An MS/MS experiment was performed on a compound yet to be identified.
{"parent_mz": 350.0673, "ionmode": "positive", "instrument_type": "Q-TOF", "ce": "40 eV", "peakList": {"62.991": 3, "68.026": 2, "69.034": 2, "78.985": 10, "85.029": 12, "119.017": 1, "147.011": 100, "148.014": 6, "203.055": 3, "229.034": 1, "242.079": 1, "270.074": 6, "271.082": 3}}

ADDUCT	[M+H]+
FORMULA	C14H14F3NO4S
SMILES	C1COc2ccc(C(F)(F)F)cc2N1C(=O)C1(S(C)(=O)=O)CC1
